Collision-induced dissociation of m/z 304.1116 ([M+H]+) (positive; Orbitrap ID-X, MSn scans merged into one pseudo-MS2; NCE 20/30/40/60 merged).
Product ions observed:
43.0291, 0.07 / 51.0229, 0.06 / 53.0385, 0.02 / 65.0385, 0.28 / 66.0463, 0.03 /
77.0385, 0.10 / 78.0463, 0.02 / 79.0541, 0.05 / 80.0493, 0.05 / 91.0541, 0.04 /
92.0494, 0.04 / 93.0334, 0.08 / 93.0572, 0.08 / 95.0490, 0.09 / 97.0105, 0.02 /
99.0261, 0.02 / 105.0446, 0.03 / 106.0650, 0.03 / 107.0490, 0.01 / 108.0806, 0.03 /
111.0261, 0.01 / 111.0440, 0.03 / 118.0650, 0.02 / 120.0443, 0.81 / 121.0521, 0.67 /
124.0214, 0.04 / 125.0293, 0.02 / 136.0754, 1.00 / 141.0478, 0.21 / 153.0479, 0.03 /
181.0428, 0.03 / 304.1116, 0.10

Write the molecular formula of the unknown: C15H17N3O2S
Candidate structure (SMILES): COc1ccccc1NCC(=O)NN=Cc1sccc1C
